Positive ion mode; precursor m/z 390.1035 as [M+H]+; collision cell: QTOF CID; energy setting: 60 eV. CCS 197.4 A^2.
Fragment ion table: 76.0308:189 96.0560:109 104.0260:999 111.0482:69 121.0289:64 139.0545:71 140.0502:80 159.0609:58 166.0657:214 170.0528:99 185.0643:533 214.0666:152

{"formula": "C17H16FN5O3S", "groups": "amide, aniline nitrogen, sulfonamide, benzene ring, aryl fluoride", "smiles": "Cn1ncnc1CNC(=O)c1ccc(S(=O)(=O)Nc2ccccc2F)cc1"}
